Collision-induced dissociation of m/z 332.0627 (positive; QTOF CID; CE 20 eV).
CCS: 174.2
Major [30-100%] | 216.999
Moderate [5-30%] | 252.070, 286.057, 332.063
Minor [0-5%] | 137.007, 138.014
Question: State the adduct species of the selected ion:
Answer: [M+H]+
Question: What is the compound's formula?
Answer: C13H17NO5S2
Question: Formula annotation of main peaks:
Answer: 286.057 C12H16NO3S2+, 252.070 C12H14NO3S+, 216.999 C8H9O3S2+
Question: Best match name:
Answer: 1-[4-(methanesulfonylmethyl)-5-methylthiophene-2-carbonyl]pyrrolidine-2-carboxylic acid
Question: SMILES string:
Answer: Cc1sc(C(=O)N2CCCC2C(=O)O)cc1CS(C)(=O)=O
